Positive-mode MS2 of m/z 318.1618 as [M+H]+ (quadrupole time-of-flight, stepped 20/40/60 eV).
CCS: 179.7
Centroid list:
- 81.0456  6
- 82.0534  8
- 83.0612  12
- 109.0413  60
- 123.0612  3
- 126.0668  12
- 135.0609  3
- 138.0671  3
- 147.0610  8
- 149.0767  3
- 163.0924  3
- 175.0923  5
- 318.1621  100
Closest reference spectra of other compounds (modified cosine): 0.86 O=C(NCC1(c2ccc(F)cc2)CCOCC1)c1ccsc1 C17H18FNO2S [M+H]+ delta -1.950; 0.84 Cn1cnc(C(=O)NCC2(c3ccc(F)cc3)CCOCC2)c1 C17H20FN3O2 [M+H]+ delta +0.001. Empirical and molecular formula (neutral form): C17H20FN3O2. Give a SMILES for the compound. Cn1nccc1C(=O)NCC1(c2ccc(F)cc2)CCOCC1.
